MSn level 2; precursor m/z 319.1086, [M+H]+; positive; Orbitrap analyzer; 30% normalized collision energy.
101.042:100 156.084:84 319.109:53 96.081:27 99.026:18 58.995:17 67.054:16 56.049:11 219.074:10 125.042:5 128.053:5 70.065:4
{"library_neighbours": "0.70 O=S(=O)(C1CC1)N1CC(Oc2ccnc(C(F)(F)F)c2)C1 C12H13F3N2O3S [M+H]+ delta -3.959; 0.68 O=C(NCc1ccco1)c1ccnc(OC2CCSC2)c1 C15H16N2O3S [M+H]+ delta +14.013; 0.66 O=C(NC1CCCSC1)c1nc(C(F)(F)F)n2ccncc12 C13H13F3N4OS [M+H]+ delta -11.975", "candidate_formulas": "C14H17F3N2OS (-0.1 ppm), C10H16FN6O3P (+2.4 ppm), C9H15FN8O2S (-3.0 ppm); 34 CHNOPSFCl formulas within 5 ppm", "formula": "C14H17F3N2OS", "fragments": "156.084 C8H14NS+; 101.042 C5H9S+; 99.026 C5H7S+; 96.081 C6H10N+; 58.995 C2H3S+", "rdbe": "6", "name": "4-{[1-(thian-4-yl)azetidin-3-yl]oxy}-2-(trifluoromethyl)pyridine", "smiles": "FC(F)(F)c1cc(OC2CN(C3CCSCC3)C2)ccn1"}
